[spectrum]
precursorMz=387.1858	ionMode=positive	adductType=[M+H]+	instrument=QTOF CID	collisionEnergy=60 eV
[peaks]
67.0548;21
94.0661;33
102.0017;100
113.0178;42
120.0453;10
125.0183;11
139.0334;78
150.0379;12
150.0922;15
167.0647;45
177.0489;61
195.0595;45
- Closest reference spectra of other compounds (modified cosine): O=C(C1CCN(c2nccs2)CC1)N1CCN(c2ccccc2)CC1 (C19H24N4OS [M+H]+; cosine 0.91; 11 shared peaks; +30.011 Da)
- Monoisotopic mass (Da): 386.1776
- Formulas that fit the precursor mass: C20H26N4O2S (+2.3 ppm), C27H27Cl (-4.2 ppm), C15H32FN2O4PS (-5.0 ppm), C11H26N6O9 (+6.2 ppm), C16H28F2O8 (+8.5 ppm); 90 CHNOPSFCl formulas within 10 ppm
- Anyone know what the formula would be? C20H26N4O2S
- What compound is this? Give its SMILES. COc1ccccc1N1CCN(C(=O)C2CCN(c3nccs3)CC2)CC1
- Title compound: 1-(2-methoxyphenyl)-4-[1-(1,3-thiazol-2-yl)piperidine-4-carbonyl]piperazine
